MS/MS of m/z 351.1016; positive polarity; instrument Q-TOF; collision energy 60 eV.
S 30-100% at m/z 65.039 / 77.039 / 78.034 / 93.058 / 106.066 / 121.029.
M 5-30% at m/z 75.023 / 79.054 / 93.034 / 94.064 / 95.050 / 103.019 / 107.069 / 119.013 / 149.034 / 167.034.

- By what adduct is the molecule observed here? [M+H]+
- What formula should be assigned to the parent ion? C16H19N2O5S+
- Calculated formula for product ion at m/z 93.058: C6H7N+
- Any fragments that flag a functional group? 77.039 = phenyl
- Composition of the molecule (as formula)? C16H18N2O5S
- RDB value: 9
- Compound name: 4-methoxy-3-{methyl[2-(pyridin-3-yl)ethyl]sulfamoyl}benzoic acid
- What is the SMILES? COc1ccc(C(=O)O)cc1S(=O)(=O)N(C)CCc1cccnc1
